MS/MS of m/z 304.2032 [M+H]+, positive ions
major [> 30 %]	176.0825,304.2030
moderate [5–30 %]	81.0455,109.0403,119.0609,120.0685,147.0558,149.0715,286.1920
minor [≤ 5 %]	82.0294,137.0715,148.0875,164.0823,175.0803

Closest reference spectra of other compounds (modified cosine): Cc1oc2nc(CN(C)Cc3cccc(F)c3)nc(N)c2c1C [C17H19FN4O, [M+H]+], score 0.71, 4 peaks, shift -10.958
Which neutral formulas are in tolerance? C14H26FN3O3 (+0.3 ppm), C17H25N3O2 (+4.1 ppm), C10H22FN9O (+9.2 ppm); 12 CHNOPSFCl formulas within 10 ppm
Best-fit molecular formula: C17H25N3O2
Precursor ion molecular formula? C17H26N3O2+
Major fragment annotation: 176.0825 C9H10N3O+; 147.0558 C8H7N2O+; 120.0685 C7H8N2+
Proposed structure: CC(C)(CNC(=O)c1cnc(C2CC2)nc1)C1(O)CCCC1
Which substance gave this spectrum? 2-cyclopropyl-N-[2-(1-hydroxycyclopentyl)-2-methylpropyl]pyrimidine-5-carboxamide
Instrument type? Bruker timsTOF Pro 2
Which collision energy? 20/40/60 eV combined
Collision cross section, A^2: 183.7
